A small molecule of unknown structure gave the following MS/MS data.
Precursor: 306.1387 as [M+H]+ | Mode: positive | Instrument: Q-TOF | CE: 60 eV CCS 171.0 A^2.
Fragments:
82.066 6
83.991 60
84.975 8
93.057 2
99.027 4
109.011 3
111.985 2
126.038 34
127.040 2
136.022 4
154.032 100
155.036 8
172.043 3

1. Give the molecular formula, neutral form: C14H19N5OS
2. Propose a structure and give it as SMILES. CC(C)c1nc(C(=O)N2CCCC(n3cncn3)C2)cs1
